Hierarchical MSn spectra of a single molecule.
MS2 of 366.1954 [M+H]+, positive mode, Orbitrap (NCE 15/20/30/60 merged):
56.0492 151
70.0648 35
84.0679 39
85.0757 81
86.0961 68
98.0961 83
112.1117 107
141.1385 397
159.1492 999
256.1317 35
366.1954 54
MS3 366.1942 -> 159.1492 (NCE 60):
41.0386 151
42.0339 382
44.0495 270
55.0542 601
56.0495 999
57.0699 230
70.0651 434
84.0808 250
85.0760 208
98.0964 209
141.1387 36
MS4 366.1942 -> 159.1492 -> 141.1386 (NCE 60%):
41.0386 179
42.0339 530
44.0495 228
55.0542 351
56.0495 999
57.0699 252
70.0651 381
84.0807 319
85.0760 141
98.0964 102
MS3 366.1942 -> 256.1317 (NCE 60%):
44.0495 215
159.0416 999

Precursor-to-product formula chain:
C19H29ClN3O2+ -(C11H10ClNO)-> C8H19N2O+ -(H2O)-> C8H17N2+
Q: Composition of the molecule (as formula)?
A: C19H28ClN3O2
Q: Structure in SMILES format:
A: CC(C)(O)CN1CCN(C(=O)NC2CC(c3ccc(Cl)cc3)C2)CC1
